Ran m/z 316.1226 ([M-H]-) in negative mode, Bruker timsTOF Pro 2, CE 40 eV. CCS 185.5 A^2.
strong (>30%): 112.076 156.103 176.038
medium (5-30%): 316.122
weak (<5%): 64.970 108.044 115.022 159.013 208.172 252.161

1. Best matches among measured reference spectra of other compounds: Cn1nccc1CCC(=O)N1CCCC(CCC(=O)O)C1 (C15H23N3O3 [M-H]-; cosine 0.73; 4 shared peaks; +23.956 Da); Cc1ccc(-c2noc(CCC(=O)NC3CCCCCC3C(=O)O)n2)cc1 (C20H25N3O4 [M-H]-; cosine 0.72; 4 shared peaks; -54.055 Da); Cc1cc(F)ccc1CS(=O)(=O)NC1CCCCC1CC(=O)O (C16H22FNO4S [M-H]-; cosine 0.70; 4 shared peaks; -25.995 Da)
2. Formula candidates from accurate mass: C14H23NO5S (+0.6 ppm), C10H17ClFN9 (+6.1 ppm), C10H14F3N9 (-8.0 ppm), C10H19N7O3S (+9.0 ppm), C14H24ClN3OS (-9.4 ppm); 43 CHNOPSFCl formulas within 10 ppm
3. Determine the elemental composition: C14H23NO5S
4. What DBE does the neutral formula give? 4
5. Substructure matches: carboxylic acid; amide; sulfone
6. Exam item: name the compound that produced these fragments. 2-(1,1-dioxo-1lambda6-thiane-4-amido)-2-methylcyclohexane-1-carboxylic acid
7. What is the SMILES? CC1(NC(=O)C2CCS(=O)(=O)CC2)CCCCC1C(=O)O
